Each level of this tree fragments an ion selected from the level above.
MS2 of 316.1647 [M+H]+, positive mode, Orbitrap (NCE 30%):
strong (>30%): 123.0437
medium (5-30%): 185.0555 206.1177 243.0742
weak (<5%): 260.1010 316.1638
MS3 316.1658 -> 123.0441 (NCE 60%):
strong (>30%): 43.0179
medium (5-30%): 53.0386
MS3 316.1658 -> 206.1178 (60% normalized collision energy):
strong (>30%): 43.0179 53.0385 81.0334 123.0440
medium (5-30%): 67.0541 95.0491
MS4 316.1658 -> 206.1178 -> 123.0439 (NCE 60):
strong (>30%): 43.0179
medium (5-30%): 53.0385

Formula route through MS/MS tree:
C17H22N3O3+ -(C10H15N3O)-> C7H7O2+
C17H22N3O3+ -(C5H6N2O)-> C12H16NO2+ -(C5H9N)-> C7H7O2+
Question: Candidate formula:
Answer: C17H21N3O3
Question: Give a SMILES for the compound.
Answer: c1c(C)oc(C)c1C(=O)N1CCCC(Oc2ccc(C)nn2)C1
